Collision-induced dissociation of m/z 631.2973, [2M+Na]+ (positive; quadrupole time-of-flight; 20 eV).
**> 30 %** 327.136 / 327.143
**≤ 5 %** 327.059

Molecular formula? C15H20N4O3.
